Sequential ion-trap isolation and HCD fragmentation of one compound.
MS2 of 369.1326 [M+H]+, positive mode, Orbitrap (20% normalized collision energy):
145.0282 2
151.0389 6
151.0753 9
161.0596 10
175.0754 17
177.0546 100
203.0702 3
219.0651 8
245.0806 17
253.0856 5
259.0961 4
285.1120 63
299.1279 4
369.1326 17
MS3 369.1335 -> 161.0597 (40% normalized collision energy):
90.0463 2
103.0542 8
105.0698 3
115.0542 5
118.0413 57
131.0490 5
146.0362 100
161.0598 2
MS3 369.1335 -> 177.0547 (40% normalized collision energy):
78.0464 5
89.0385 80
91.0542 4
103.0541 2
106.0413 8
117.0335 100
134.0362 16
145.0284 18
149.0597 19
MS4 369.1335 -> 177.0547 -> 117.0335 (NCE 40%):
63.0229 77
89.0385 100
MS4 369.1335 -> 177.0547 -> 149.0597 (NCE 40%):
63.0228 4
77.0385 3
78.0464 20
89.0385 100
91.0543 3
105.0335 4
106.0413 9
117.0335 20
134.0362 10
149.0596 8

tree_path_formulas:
C21H21O6+ -(C11H12O4)-> C10H9O2+
C21H21O6+ -(C11H12O3)-> C10H9O3+ -(C2H4O2)-> C8H5O+
C21H21O6+ -(C11H12O3)-> C10H9O3+ -(CO)-> C9H9O2+
Question: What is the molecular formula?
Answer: C21H20O6
Question: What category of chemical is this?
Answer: Phenylpropanoids and polyketides > Diarylheptanoids > Linear diarylheptanoids
Question: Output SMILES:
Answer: COc1cc(C=CC(=O)C=C(O)C=Cc2ccc(O)c(OC)c2)ccc1O
Question: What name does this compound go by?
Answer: (1E,4Z,6E)-5-hydroxy-1,7-bis(4-hydroxy-3-methoxyphenyl)hepta-1,4,6-trien-3-one
